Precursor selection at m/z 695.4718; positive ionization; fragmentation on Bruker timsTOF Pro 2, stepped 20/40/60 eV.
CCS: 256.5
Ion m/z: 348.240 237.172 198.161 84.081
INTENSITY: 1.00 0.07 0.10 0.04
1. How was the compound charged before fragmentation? [2M+H]+
2. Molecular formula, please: C18H29N5O2
3. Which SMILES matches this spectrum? Cc1n[nH]c(C)c1CCC(=O)N1CCN(C2CCCCNC2=O)CC1
4. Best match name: 3-{4-[3-(3,5-dimethyl-1H-pyrazol-4-yl)propanoyl]piperazin-1-yl}azepan-2-one
